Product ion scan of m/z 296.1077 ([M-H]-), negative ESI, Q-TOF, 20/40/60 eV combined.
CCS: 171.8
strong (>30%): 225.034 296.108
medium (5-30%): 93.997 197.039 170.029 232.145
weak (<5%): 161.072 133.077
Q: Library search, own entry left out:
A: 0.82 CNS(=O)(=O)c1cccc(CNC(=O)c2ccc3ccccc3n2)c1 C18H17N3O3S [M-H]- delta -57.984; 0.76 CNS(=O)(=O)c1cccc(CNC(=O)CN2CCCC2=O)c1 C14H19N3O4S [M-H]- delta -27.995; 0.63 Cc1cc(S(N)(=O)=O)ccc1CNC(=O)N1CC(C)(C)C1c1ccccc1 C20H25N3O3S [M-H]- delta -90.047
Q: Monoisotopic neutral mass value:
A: 297.1147
Q: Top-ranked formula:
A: C13H19N3O3S
Q: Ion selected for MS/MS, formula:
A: C13H18N3O3S-
Q: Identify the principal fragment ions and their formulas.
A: 225.034 C9H9N2O3S-, 197.039 C8H9N2O2S-, 170.029 C7H8NO2S-, 93.997 CH4NO2S-
Q: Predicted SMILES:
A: CNS(=O)(=O)c1cccc(CNC(=O)N2CCCC2)c1
Q: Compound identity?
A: N-{[3-(methylsulfamoyl)phenyl]methyl}pyrrolidine-1-carboxamide
